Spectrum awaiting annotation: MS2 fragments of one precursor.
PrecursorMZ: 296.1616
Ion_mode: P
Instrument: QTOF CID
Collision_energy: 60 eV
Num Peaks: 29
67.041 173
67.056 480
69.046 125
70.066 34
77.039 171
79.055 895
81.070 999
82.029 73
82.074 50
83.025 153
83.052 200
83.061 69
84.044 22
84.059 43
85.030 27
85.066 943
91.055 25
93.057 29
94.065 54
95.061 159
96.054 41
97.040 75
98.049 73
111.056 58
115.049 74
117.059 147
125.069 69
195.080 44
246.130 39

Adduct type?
[M+H]+
Which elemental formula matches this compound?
C14H21N3O4
Suggested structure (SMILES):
n1oc(COC2CN(C(=O)CC3CCCCO3)C2)nc1C
